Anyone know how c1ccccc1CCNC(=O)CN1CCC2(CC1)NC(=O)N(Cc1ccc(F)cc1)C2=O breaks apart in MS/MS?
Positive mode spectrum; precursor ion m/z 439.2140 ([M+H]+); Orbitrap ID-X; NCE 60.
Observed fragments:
strong (>30%): 109.044 [C7H6F+] 290.130 [C15H17FN3O2+]
medium (5-30%): 70.065 [C4H8N+] 171.020 194.092 [C9H12N3O2+] 211.074 225.089
weak (<5%): 198.078 [C12H10N2O+]
